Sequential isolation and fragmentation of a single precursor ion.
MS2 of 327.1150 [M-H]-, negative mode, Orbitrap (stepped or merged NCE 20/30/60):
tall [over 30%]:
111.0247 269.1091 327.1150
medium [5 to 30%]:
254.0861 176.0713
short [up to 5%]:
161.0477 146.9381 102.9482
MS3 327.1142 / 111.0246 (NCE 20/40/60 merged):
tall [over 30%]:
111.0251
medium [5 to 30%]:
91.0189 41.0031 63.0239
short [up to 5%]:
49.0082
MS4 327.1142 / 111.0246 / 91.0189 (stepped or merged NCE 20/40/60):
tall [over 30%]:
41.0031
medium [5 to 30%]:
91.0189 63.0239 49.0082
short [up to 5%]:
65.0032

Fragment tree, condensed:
C18H16FN2O3-, minus C9H13FN2O3 gives C9H3-
1. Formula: C18H17FN2O3
2. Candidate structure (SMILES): CN1C(=O)CCc2cc(NC(=O)COc3ccc(F)cc3)ccc21
